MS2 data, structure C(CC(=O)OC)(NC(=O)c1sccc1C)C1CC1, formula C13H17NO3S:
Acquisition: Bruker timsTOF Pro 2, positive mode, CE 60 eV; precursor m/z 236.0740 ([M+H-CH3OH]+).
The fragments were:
strong (>30%): 125.005 [C6H5OS+]
medium (5-30%): 127.003 126.012 [C6H6OS+] 98.006 [C4H4NS+] 97.012 [C5H5S+] 97.009
weak (<5%): 67.053 [C5H7+]
Ion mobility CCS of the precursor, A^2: 148.1
